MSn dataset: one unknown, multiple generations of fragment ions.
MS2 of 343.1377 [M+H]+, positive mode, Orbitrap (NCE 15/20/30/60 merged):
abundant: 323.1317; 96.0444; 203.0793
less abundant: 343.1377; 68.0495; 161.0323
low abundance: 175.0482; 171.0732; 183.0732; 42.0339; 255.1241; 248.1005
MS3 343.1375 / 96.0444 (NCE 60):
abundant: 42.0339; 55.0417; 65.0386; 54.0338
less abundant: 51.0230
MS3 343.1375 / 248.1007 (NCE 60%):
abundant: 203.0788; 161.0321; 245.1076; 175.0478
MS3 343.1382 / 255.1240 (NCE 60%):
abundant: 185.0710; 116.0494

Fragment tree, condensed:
C15H18F3N4O2+, minus C10H12F3N3O gives C5H6NO+
C15H18F3N4O2+, minus C5H5NO gives C10H13F3N3O+
C15H18F3N4O2+, minus CH3F3O gives C14H15N4O+
What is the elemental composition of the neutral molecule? C15H17F3N4O2
What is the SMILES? c1(C(F)(F)F)nn(CC(=O)NCc2cc(C)no2)c2c1CCCC2
